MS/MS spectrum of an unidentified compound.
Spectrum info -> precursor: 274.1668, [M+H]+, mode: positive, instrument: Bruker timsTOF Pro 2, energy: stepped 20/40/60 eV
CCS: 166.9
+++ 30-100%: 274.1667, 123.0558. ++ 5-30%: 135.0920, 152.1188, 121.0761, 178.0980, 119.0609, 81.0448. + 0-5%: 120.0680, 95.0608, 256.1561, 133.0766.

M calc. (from [M+H]+): 274.1668 - 1.0073 = 273.1595 Da
Neutral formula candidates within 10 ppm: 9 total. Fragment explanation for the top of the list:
C14H19N5O +2.1 ppm, 100%
C11H20FN5O2 -2.1 ppm, 87%
C12H24N3O2P -4.0 ppm, 87%
The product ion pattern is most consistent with C14H19N5O (mass error +2.1 ppm, RDBE 8).
Formulas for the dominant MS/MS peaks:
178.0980 C9H12N3O+, loss of C5H8N2
152.1188 C8H14N3+, loss of C6H6N2O
135.0920 C8H11N2+, loss of C6H9N3O
123.0558 C6H7N2O+, loss of C8H13N3
121.0761 C7H9N2+, loss of C7H11N3O
119.0609 C7H7N2+, loss of C7H13N3O
81.0448 C4H5N2+, loss of C10H15N3O
So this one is 3-ethyl-N-({5H,6H,7H,8H-imidazo[1,2-a]pyridin-6-yl}methyl)-1H-pyrazole-5-carboxamide, C14H19N5O, with SMILES CCc1cc(C(=O)NCC2CCc3nccn3C2)[nH]n1.
